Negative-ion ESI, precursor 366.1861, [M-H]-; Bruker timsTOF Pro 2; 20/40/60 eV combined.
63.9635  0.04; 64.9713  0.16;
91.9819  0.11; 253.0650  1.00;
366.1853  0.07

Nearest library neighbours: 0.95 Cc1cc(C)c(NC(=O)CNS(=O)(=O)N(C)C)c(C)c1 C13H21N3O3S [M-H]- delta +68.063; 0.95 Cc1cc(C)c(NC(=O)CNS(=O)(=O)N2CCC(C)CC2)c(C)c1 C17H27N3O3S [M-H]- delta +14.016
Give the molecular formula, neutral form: C18H29N3O3S
Ion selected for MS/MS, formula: C18H28N3O3S-
Major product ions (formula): 253.0650 C11H13N2O3S-; 91.9819 CH2NO2S-; 64.9713 HO2S-
SMILES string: Cc1cc(C)c(NC(=O)CNS(=O)(=O)N(C)C2CCCCC2)c(C)c1
Compound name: 2-{[cyclohexyl(methyl)sulfamoyl]amino}-N-(2,4,6-trimethylphenyl)acetamide
